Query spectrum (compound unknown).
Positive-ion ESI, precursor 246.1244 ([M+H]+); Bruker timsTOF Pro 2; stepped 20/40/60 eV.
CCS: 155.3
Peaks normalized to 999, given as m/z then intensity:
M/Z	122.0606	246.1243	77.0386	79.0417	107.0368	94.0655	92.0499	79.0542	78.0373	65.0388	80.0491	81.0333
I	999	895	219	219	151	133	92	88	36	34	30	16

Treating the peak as [M+H]+ leaves a neutral of 246.1244 - 1.0073 = 245.1171 Da.
Mass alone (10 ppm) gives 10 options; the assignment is C13H15N3O2, error +2.8 ppm, RDBE 8.
Peak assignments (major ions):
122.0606 C7H8NO+, loss of C6H8N2O
107.0368 C6H5NO+, loss of C7H11N2O
94.0655 C6H8N+, loss of C7H8N2O2
92.0499 C6H6N+, loss of C7H10N2O2
79.0417 C5H5N+, loss of C8H11N2O2
77.0386 C6H5+, loss of C7H11N3O2
Substructures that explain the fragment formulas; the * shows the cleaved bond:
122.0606 *Cc1cccc(OC)n1
107.0368 *c1cccc(OC)n1
94.0655 *Cc1cccc(*)n1
92.0499 *Cc1cccc(*)n1
Final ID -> O=c1c(C)c(C)ncn1Cc1cccc(OC)n1 | C13H15N3O2
